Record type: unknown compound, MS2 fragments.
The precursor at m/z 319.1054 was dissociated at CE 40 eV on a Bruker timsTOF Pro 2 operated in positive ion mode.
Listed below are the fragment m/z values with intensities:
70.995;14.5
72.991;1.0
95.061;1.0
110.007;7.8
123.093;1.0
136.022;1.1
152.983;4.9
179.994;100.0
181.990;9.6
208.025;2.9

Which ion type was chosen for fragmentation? [M+H]+. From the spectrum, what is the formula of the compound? C15H18N4S2. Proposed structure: c1c(C)cnn1CC(C)NCc1csc(-c2cccs2)n1. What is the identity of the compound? [1-(4-methyl-1H-pyrazol-1-yl)propan-2-yl]({[2-(thiophen-2-yl)-1,3-thiazol-4-yl]methyl})amine.
